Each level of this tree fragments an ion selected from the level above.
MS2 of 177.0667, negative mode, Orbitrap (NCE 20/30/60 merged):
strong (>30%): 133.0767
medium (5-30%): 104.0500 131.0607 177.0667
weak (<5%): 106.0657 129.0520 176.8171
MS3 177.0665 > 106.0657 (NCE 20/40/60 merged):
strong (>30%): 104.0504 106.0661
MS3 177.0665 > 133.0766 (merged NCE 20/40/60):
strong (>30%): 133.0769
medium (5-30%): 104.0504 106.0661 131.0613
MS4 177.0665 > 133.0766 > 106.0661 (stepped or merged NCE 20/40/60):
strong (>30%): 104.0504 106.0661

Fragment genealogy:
C9H9N2O2- -(C2HNO2)-> C7H8N-
C9H9N2O2- -(CO2)-> C8H9N2- -(CHN)-> C7H8N-
adduct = [M-H]-
formula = C9H10N2O2
smiles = Nc1ncc2c(c1C(=O)O)CCC2
